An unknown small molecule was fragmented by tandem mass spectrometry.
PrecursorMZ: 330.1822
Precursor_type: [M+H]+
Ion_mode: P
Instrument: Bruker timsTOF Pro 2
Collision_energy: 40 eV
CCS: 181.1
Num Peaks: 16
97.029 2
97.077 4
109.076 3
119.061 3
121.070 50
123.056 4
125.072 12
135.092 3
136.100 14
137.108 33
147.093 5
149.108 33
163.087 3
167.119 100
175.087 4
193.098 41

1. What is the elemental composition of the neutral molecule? C18H23N3O3
2. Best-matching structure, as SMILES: CCn1ccnc1C1OCCC1C(=O)NCc1cccc(CO)c1
3. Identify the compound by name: (2R,3R)-2-(1-ethyl-1H-imidazol-2-yl)-N-{[3-(hydroxymethyl)phenyl]methyl}oxolane-3-carboxamide
